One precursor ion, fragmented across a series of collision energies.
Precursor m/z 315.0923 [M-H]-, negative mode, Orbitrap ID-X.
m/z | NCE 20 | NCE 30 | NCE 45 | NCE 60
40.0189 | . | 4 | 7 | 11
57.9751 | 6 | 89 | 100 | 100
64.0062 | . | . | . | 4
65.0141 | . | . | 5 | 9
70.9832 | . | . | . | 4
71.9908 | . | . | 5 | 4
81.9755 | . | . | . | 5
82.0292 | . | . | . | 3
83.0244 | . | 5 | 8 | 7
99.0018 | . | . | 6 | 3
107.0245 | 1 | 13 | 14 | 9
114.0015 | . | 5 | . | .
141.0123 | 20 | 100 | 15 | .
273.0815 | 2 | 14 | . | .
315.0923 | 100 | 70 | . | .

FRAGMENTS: 273.0815 C13H13N4OS-; 141.0123 C5H5N2OS-; 40.0189 C2H2N-
FORMULA: C15H16N4O2S
SMILES: CC(=O)Nc1nc(C(=O)Nc2ccc3c(c2)N(C)CC3)cs1
